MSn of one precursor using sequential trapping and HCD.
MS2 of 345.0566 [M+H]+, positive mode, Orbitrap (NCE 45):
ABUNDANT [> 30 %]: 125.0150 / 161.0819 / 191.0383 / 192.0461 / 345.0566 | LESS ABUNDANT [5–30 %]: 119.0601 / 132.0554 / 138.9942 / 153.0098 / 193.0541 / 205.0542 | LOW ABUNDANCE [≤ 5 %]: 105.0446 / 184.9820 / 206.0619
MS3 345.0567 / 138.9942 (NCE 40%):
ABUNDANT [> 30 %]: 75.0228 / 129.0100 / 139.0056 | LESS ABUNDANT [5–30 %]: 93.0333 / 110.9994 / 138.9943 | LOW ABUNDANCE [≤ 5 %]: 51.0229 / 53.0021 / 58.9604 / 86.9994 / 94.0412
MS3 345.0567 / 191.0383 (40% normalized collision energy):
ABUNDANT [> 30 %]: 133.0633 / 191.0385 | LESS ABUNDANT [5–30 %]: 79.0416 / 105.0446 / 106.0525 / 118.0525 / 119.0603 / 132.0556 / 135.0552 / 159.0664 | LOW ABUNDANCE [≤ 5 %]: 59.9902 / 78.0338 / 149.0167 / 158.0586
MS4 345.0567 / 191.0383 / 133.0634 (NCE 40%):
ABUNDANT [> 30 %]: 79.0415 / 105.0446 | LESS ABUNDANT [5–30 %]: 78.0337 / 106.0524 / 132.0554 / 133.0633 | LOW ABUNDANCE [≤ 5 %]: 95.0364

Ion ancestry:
C16H14ClN4OS+, minus C9H10N4S gives C7H4ClO+
C16H14ClN4OS+, minus C8H7ClO gives C8H7N4S+
Question: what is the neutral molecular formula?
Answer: C16H13ClN4OS
Question: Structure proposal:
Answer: Cn1c(SCC(=O)c2ccc(Cl)cc2)nnc1-c1cccnc1
